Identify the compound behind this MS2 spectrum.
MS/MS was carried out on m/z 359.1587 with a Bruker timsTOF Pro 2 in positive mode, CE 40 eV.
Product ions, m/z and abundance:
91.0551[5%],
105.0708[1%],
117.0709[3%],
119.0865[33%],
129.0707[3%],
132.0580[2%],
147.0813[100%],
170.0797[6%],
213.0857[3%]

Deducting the [M+H]+ adduct from the precursor gives 359.1587 - 1.0073 = 358.1514 Da.
Taking C17H21F3N2O3 from the 73 candidates at 10 ppm (+2.8 ppm error, RDBE 7).
Major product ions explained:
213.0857 C7H12F3N2O2+, loss of C10H10O
170.0797 C6H11F3NO+, loss of C11H11NO2
117.0709 C6H10FO+, loss of C11H12F2N2O2
In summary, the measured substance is Cc1cccc2c1OCCC2NC(=O)N1CCOC(C(F)(F)F)C1C, of composition C17H21F3N2O3.
